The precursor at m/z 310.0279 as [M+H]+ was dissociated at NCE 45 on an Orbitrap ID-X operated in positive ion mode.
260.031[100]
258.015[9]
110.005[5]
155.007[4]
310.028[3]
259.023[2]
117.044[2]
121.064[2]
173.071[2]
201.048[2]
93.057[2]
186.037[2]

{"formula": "C13H9F2N3S2", "precursor_ion": "C13H10F2N3S2+", "rdbe": "10", "groups": "thioether; benzene ring; thiophene", "smiles": "FC(F)Sc1nnc(-c2cccs2)n1-c1ccccc1"}
